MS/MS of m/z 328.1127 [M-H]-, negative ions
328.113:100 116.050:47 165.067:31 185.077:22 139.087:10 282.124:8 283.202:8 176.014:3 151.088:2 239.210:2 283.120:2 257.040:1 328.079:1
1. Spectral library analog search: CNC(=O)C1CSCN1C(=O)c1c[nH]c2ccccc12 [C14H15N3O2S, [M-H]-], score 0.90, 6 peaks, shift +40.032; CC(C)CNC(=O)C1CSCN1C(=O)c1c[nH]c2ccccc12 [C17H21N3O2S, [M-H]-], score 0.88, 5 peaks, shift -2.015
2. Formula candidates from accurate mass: C17H19N3O2S (+0.5 ppm), C17H16F5N (-1.0 ppm), C12H22F3N3S2 (-2.3 ppm), C14H20FN3O3S (-2.9 ppm), C17H16FN3O3 (+7.3 ppm); 54 CHNOPSFCl formulas within 10 ppm
3. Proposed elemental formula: C17H19N3O2S
4. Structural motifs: amide; thioether; benzene ring; indole
5. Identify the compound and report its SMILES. O=C(NCC1CC1)C1CSCN1C(=O)c1c[nH]c2ccccc12
6. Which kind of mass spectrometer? Bruker timsTOF Pro 2
7. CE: 20 eV
8. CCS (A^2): 184.1
